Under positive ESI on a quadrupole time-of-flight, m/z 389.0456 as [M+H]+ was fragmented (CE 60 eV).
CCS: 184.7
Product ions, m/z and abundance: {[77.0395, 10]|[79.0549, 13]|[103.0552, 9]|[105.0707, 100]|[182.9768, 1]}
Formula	C19H14Cl2N2O3
Smiles	Cc1cccc(COC(=O)c2ccccc2-n2ncc(Cl)c(Cl)c2=O)c1
Name	(3-methylphenyl)methyl 2-(4,5-dichloro-6-oxo-1,6-dihydropyridazin-1-yl)benzoate
